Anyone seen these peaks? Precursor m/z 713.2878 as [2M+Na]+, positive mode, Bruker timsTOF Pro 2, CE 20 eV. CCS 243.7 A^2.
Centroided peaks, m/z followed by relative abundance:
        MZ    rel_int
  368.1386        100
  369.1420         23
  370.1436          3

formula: C18H20FN3O3
fragments: 368.1386 C18H20FN3NaO3+
